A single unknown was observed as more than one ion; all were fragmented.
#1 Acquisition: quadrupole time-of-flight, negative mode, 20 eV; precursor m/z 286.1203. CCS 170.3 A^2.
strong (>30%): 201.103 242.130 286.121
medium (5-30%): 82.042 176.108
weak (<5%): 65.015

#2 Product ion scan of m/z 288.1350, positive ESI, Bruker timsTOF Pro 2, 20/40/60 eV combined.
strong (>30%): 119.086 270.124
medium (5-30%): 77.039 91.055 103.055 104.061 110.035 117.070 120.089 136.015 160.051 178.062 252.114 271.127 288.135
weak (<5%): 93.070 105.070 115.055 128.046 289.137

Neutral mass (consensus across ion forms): 287.1276 from 286.1203 as [M-H]-; 287.1277 from 288.1350 as [M+H]+
Formula	C15H17N3O3
Fragments	from the [M+H]+ precursor, 270.124 C15H16N3O2+, 119.086 C9H11+, 117.070 C9H9+, 110.035 C4H4N3O+, 91.055 C7H7+
Name	5-[3-(2-methylphenyl)butanamido]-1H-pyrazole-3-carboxylic acid
Smiles	Cc1ccccc1C(C)CC(=O)Nc1cc(C(=O)O)n[nH]1
